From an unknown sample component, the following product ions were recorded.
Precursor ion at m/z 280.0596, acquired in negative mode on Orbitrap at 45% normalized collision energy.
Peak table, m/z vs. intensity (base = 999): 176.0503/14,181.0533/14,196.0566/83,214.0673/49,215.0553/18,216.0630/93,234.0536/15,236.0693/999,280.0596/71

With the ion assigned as [M-H]-, the free molecule has mass 280.0596 + 1.0073 = 281.0669.
Candidate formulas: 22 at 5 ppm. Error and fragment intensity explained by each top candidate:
C9H16FN3O2S2 +0.3 ppm, 96%
C5H12F4N5O2P +1.4 ppm, 100%
C14H10F3NO2 +1.8 ppm, 99%
C8H12FN3O7 +3.4 ppm, 94%
C6H14F3N3O4S +4.1 ppm, 100%
Result: C14H10F3NO2 (+1.8 ppm, RDBE 9). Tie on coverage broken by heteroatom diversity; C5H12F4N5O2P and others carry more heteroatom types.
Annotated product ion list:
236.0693 C13H9F3N-, loss of carbon dioxide (CO2)
216.0630 C13H8F2N-, loss of CHFO2
214.0673 C13H9FNO-, loss of CF2O
196.0566 C13H7FN-, loss of CH2F2O2
Each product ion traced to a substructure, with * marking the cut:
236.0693 *c1ccc(Nc2ccc(C(F)(F)F)cc2)cc1
Our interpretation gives 4-((4-(Trifluoromethyl)phenyl)amino)benzoic acid (C14H10F3NO2): c1cc(C(F)(F)F)ccc1Nc1ccc(C(=O)O)cc1
